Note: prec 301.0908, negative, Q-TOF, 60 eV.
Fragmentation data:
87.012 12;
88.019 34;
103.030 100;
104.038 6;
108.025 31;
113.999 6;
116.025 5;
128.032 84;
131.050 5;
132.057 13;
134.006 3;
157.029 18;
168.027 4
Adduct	[M-H]-
Formula	C15H12F2N4O
Groups	amide, aniline nitrogen, nitrile, benzene ring, pyridine, aryl fluoride
Smiles	CN(CC(=O)Nc1cc(F)cc(F)c1)c1ccc(C#N)nc1
